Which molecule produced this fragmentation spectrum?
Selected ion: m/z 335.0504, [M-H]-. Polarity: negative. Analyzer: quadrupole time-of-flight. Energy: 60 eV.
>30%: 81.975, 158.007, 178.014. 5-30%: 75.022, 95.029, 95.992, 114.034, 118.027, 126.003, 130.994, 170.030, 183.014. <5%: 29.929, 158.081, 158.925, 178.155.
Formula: C15H13FN2O4S
Smiles: O=C(O)C1CN(C(=O)c2csc(-c3ccccc3F)n2)CCO1
Name: 4-[2-(2-fluorophenyl)-1,3-thiazole-4-carbonyl]morpholine-2-carboxylic acid
